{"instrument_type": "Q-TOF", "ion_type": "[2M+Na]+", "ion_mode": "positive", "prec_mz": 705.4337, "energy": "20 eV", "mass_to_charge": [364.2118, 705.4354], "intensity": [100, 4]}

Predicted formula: C19H27N5O.
